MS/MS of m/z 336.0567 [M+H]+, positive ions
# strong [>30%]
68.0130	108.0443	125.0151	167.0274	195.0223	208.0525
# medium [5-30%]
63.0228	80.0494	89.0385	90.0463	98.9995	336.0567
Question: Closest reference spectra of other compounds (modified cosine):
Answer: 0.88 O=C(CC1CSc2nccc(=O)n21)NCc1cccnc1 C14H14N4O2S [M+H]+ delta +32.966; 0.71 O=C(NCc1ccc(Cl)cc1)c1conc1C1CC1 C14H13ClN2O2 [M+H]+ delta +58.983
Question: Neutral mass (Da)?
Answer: 335.0495
Question: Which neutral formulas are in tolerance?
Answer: C15H14ClN3O2S (-0.3 ppm), C13H16ClFNO4P (+1.4 ppm), C11H12F3N5S2 (+2.4 ppm), C8H17Cl2FN5O2P (+4.0 ppm); 47 CHNOPSFCl formulas within 5 ppm
Question: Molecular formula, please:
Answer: C15H14ClN3O2S
Question: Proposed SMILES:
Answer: O=C(CC1CSc2nccc(=O)n21)NCc1ccccc1Cl
Question: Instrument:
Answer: Orbitrap ID-X, MSn scans merged into one pseudo-MS2
Question: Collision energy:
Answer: NCE 20/30/40/60 merged
